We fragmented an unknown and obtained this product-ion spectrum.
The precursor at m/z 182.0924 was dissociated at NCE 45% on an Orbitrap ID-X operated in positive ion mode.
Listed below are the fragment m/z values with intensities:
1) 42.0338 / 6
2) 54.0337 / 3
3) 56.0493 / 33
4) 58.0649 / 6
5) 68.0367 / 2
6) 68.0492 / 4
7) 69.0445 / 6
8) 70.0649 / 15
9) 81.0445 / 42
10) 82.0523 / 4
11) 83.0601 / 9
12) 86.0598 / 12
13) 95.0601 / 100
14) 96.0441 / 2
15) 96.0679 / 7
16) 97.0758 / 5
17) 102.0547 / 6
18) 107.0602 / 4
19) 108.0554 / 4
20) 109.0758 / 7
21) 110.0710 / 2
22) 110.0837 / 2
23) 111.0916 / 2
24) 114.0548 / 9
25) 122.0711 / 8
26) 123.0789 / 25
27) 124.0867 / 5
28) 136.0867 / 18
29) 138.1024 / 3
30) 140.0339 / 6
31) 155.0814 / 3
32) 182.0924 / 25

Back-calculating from [M+H]+, 182.0924 - 1.0073 yields a neutral mass of 181.0851 Da.
Tolerance 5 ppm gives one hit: C8H11N3O2, mass error 0.0 ppm, RDBE 5.
Candidate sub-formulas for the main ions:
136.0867 C7H10N3+, loss of formic acid (or H2O + CO) (CH2O2)
123.0789 C6H9N3+, loss of C2H3O2
95.0601 C5H7N2+, loss of C3H5NO2
86.0598 C4H8NO+, loss of C4H4N2O
81.0445 C4H5N2+, loss of C4H7NO2
70.0649 C4H8N+, loss of C4H4N2O2
56.0493 C3H6N+, loss of C5H6N2O2
These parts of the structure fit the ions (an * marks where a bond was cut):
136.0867 *CN1CCn2ccnc2C1
123.0789 *N1CCn2ccnc2C1
Everything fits O=C(O)CN1CCn2ccnc2C1, a C8H11N3O2 molecule.
